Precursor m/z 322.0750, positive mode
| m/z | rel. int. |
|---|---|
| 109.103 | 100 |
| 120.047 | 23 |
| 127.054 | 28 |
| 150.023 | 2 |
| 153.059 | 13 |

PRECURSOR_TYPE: [M+H]+
What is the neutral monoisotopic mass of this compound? 321.0671
Formula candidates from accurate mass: C10H14Cl2FN7 (+1.7 ppm), C15H15NO5S (+2.0 ppm), C9H20ClNO7S (+8.8 ppm); 71 CHNOPSFCl formulas within 10 ppm
Formula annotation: C15H15NO5S
Top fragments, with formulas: 127.054 C10H7+
DBE: 9
Which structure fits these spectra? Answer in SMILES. O=C(O)C1COCCN1S(=O)(=O)c1cccc2ccccc12
Instrument: Bruker timsTOF Pro 2
Which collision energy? 60 eV
Collision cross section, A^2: 174.9
